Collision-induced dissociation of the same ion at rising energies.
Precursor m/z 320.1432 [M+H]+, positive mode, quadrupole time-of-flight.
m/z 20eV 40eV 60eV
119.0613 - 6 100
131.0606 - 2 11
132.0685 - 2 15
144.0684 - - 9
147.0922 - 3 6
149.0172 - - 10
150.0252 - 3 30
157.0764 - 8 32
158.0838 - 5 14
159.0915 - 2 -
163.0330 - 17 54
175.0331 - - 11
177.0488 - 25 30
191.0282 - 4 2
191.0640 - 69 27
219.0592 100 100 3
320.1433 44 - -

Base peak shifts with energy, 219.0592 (C11H11N2OS+) first, then 119.0613 (C7H7N2+) at the top of the ramp.
Formula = C16H21N3O2S
Smiles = c1cccc2nc(SCC(=O)NCC3CCCO3)n(CC)c12
